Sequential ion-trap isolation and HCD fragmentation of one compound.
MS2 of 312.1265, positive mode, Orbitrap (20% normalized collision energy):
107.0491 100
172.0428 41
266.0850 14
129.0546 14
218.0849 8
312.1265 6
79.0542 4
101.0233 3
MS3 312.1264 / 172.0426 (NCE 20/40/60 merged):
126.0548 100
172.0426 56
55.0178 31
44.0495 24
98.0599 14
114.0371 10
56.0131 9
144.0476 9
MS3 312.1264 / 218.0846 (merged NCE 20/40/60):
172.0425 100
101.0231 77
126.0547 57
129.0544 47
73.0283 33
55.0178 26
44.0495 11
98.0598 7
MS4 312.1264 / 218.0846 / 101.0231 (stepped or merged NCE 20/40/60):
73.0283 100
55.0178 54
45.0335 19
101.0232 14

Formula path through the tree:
C15H22NO4S+, minus C8H12O2 gives C7H10NO2S+
C15H22NO4S+, minus C6H6O gives C9H16NO3S+, minus C5H11NS gives C4H5O3+
Q: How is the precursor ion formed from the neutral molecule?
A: [M+H]+
Q: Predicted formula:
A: C15H21NO4S
Q: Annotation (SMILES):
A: CCOC(=O)CCC(=O)N1CCSC(c2ccco2)CC1
